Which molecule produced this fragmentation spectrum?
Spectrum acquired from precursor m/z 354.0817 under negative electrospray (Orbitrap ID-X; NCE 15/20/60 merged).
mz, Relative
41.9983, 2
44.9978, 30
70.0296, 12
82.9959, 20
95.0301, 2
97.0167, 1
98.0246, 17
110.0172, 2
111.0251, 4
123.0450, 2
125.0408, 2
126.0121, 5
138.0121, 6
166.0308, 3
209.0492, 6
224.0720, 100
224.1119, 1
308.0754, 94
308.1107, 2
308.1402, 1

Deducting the [M+HCOO]- adduct from the precursor gives 354.0817 - 44.9982 = 309.0835 Da.
Formula: C15H16FNO3S, 0.0 ppm, RDBE 8 (one of 24 candidates at 5 ppm).
Proposed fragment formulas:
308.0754 C15H15FNO3S-, loss of formic acid from the adduct (CH2O2)
138.0121 C7H3FO2-, loss of C9H14NO3S
111.0251 C6H4FO-, loss of C10H13NO4S
98.0246 C4H4NO2-, loss of C12H13FO3S
82.9959 C4H3S-, loss of C12H14FNO5
70.0296 C3H4NO-, loss of C13H13FO4S
Record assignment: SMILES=COc1ccc(C(=O)NCC(C)(O)c2cccs2)cc1F; formula=C15H16FNO3S
